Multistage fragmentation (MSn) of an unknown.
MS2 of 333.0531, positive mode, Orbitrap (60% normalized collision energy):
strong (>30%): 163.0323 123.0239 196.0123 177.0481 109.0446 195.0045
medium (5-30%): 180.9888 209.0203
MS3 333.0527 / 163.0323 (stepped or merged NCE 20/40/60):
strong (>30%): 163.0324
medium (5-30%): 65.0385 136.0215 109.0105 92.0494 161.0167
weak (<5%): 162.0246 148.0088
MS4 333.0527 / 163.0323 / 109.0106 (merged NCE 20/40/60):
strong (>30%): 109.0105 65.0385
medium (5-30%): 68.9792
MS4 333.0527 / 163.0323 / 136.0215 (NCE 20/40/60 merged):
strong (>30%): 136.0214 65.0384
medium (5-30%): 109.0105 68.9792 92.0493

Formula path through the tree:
C16H14FN2OS2+, minus C8H7FOS gives C8H7N2S+, minus C2H2N2 gives C6H5S+
C16H14FN2OS2+, minus C8H7FOS gives C8H7N2S+, minus CHN gives C7H6NS+
How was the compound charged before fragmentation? [M+H]+. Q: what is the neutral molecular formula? C16H13FN2OS2. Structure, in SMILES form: Cc1sc2ncnc(SCC(=O)c3ccccc3F)c2c1C.
